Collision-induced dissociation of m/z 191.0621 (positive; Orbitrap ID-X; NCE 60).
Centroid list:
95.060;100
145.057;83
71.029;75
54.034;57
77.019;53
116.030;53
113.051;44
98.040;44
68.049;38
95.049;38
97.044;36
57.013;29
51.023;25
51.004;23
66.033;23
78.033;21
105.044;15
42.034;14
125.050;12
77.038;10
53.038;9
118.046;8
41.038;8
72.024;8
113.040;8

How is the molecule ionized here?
[M+H]+
Suggest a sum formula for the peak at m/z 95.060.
C5H7N2+
Formula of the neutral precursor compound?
C7H8F2N2O2
What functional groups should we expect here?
carboxylic acid; pyrazole
Proposed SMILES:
Cc1cc(C(F)F)n(CC(=O)O)n1
